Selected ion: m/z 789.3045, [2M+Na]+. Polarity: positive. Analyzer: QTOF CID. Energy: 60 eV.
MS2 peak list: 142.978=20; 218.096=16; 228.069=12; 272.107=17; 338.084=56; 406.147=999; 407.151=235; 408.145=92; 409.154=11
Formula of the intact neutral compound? C19H26FNO4S. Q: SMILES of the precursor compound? C1COCCC1(NC(=O)CCS(=O)(=O)C1CCCC1)c1cccc(F)c1.
